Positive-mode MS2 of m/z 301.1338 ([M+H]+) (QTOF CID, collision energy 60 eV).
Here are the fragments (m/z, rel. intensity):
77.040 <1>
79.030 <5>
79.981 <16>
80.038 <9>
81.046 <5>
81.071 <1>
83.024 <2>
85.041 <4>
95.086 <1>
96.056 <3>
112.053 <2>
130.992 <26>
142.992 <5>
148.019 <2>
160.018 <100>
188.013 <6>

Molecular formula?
C12H20N4O3S
Tentative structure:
O=C(Cn1cc(S(N)(=O)=O)cn1)NC1CCCCCC1
